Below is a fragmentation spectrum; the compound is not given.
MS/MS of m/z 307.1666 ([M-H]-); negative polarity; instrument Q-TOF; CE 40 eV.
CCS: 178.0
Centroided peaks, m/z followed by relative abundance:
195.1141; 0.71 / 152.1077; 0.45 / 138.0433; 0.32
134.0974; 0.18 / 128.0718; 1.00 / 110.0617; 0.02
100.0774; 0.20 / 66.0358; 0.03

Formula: C16H24N2O4
Groups: carboxylic acid, amide
Smiles: C(CC(=O)NC1CCCC1C(=O)O)c1ncc(C(C)(C)C)o1
